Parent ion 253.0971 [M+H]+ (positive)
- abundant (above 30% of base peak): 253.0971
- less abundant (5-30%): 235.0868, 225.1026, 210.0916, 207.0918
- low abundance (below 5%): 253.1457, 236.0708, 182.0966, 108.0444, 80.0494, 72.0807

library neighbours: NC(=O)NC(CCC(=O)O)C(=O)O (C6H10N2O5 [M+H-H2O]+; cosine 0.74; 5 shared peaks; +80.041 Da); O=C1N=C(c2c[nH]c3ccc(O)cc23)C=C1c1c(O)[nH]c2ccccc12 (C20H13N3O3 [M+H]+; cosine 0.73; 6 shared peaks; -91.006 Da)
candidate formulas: C15H12N2O2 (-0.2 ppm), C7H13F5N2O2 (+0.4 ppm), C8H12N8S (-2.9 ppm); 12 CHNOPSFCl formulas within 5 ppm
formula: C15H12N2O2
smiles: Cn1cccc1C=C1C(=O)NC(=O)c2ccccc21
instrument: Orbitrap ID-X
collision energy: 20% (normalized)
